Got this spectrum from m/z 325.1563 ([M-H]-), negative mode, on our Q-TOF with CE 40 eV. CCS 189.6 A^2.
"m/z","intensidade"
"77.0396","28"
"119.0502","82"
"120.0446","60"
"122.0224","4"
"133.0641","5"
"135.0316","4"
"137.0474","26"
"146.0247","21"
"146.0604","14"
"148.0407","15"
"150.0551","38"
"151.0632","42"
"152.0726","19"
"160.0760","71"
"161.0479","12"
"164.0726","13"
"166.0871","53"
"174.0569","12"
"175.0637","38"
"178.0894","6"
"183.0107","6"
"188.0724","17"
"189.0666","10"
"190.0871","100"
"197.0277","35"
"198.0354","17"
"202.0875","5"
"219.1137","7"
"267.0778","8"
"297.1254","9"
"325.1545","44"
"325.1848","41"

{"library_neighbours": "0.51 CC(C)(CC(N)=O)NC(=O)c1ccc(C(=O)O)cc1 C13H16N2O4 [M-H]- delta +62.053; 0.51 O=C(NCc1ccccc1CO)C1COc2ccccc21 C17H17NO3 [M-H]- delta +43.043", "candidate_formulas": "C19H22N2O3 (+1.6 ppm), C9H20F2N8O3 (+2.9 ppm), C18H27ClO3 (-4.0 ppm); 39 CHNOPSFCl formulas within 10 ppm", "formula": "C19H22N2O3", "rdbe": "10", "smiles": "COc1cc(OC)cc(N2CCC(NC(=O)c3ccccc3)C2)c1", "name": "N-[1-(3,5-dimethoxyphenyl)pyrrolidin-3-yl]benzamide"}
